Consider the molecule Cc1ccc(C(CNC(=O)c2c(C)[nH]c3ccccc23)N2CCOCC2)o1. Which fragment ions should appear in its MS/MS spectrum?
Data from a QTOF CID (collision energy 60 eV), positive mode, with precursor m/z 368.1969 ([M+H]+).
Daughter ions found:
- Minor: 77.0396 [C6H5+]	82.0661 [C5H8N+]
- Moderate: 103.0549	130.0657 [C9H8N+]
- Major: 158.0610 [C10H8NO+]
Ion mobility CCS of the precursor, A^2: 190.9
